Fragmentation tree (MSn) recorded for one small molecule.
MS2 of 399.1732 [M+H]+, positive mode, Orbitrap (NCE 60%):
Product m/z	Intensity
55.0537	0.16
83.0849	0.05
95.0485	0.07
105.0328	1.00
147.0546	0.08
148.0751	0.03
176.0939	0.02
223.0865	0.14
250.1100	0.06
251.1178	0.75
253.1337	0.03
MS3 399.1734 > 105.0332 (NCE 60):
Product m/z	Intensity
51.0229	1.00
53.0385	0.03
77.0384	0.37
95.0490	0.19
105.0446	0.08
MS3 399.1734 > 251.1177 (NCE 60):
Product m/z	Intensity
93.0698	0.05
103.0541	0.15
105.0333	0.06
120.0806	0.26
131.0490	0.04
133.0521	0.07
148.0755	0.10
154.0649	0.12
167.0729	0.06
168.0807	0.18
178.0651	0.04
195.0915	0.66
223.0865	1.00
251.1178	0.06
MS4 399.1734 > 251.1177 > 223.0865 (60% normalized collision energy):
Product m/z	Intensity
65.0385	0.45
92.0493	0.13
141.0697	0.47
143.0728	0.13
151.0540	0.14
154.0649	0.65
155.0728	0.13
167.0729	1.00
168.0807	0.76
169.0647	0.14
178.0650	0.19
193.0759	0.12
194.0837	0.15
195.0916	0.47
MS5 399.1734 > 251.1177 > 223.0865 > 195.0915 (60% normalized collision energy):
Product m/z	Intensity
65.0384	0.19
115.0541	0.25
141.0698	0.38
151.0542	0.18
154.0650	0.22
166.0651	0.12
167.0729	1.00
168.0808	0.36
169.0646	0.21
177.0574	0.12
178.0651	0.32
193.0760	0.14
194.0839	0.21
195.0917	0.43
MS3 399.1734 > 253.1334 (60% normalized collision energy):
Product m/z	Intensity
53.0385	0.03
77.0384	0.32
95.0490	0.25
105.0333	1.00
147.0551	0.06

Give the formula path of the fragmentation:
C22H27N2O3S+ -(C15H22N2O2S)-> C7H5O+
C22H27N2O3S+ -(C6H12O2S)-> C16H15N2O+ -(C2H4)-> C14H11N2O+ -(CO)-> C13H11N2+
C22H27N2O3S+ -(C6H10O2S)-> C16H17N2O+
{"formula": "C22H26N2O3S", "smiles": "O=C(c1ccccc1)N1CCCc2ccc(NS(=O)(=O)C3CCCCC3)cc21"}
